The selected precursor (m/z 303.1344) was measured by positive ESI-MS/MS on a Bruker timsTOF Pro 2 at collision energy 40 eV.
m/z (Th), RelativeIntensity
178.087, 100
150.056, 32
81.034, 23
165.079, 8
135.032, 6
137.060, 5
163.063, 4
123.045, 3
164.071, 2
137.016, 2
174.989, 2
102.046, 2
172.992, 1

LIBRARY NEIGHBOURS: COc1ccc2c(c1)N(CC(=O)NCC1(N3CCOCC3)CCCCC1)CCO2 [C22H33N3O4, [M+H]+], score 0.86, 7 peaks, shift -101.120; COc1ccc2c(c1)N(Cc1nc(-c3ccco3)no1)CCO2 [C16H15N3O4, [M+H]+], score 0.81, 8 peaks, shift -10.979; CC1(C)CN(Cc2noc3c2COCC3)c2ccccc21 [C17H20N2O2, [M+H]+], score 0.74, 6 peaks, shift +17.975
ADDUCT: [M+H]+
FORMULA: C16H18N2O4
RDBE: 9
SMILES: COc1ccc2c(c1)N(CC(=O)NCc1ccco1)CCO2
NAME: N-[(furan-2-yl)methyl]-2-(6-methoxy-3,4-dihydro-2H-1,4-benzoxazin-4-yl)acetamide
